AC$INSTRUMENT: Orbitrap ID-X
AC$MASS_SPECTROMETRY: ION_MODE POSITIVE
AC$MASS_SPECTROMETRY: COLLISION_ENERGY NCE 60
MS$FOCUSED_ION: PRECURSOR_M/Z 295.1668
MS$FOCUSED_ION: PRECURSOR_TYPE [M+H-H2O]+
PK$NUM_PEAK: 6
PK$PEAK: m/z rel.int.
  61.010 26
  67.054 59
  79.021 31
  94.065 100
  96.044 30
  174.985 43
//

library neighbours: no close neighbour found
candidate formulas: C8H22ClFN10 (-0.2 ppm), C16H20N6O (+0.7 ppm), C13H21FN6O2 (-2.9 ppm), C15H24F4O2 (-3.7 ppm), C14H25N4O2P (-4.6 ppm); 15 CHNOPSFCl formulas within 5 ppm
formula: C16H20N6O
fragments: 94.065 C6H8N+
smiles: Cc1nn(C)c(C)c1-c1cc(C(=O)NCCn2cccc2)[nH]n1
